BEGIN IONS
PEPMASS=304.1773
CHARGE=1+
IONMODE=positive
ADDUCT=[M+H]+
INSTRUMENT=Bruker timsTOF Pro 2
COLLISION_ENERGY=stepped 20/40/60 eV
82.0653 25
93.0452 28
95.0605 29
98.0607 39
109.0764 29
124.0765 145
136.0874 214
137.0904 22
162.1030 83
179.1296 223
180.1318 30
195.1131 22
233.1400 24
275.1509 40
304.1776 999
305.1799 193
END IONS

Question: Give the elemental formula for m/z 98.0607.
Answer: C5H8NO+
Question: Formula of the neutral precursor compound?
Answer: C15H21N5O2
Question: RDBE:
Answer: 8
Question: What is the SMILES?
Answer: Cc1nccc(N2CCN(C(=O)C3CCC(=O)NC3)CC2)n1
Question: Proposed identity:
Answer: 5-[4-(2-methylpyrimidin-4-yl)piperazine-1-carbonyl]piperidin-2-one
